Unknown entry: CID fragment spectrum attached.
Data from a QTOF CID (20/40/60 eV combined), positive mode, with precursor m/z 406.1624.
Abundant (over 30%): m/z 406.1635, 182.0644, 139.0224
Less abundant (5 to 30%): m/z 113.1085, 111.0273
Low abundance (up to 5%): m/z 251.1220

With [M+H]+ as the ion type, we get M = 406.1624 - 1.0073 = 405.1551.
The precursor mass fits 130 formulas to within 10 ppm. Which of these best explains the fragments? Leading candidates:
C12H20F5N7O3 +0.9 ppm, 100%
C16H24FN3O8 +0.9 ppm, 100%
C18H21F2N7S +1.0 ppm, 100%
C20H27N3O2S2 +1.6 ppm, 100%
Explained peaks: C20H27N3O2S2 ties C12H20F5N7O3. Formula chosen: C20H27N3O2S2 (+1.6 ppm, RDBE 9).
Which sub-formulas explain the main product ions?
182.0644 C9H12NOS+, loss of C11H16N2OS
139.0224 C7H7OS+, loss of C13H21N3OS
113.1085 C6H13N2+, loss of C14H15NO2S2
111.0273 C6H7S+, loss of C14H21N3O2S
Correct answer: c1(C)c(C(=O)NCCN2CCN(C(=O)c3csc(C)c3C)CC2)csc1C with formula C20H27N3O2S2
